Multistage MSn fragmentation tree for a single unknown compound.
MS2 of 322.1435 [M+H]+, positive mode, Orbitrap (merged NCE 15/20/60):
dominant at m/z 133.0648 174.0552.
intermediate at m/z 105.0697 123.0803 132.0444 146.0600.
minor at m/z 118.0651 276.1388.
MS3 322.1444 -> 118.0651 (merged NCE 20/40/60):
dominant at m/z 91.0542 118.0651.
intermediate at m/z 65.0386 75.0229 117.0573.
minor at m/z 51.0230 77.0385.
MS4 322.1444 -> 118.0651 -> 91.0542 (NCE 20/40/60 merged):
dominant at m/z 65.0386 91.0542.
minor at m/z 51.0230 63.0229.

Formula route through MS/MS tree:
C20H20NO3+ -(C12H12O3)-> C8H8N+ -(CHN)-> C7H7+
1. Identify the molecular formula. C20H19NO3
2. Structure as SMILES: Cc1ccc(C(=O)CC(C(=O)O)c2c[nH]c3ccccc23)c(C)c1
3. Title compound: Auxinole
